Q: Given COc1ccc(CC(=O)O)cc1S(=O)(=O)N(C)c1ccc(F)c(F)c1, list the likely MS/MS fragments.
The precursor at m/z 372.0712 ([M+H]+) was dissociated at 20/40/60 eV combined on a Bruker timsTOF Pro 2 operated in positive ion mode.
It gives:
strong (>30%): 143.055 142.048 [C7H6F2N+]
medium (5-30%): 229.017 [C9H9O5S+]
weak (<5%): 91.055 181.051 79.055 77.040 114.028 [C6H4F2+]
CCS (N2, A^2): 172.5
